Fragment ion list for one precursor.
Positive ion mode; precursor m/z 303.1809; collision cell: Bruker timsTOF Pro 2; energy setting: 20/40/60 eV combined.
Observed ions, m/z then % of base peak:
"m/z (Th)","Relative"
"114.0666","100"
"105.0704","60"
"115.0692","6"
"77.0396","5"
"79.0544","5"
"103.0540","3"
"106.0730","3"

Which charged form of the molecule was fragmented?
[M+H]+
Calculated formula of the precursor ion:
C16H23N4O2+
Base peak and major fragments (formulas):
114.0666 C4H8N3O+; 105.0704 C8H9+; 103.0540 C8H7+; 79.0544 C6H7+; 77.0396 C6H5+
Determine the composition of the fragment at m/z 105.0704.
C8H9+
Which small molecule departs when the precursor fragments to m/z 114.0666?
C12H15NO
Empirical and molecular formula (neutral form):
C16H22N4O2
SMILES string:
CCC(Cc1ccc(C)cc1)NC(=O)NCc1noc(C)n1
Assigned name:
3-[(5-methyl-1,2,4-oxadiazol-3-yl)methyl]-1-[1-(4-methylphenyl)butan-2-yl]urea
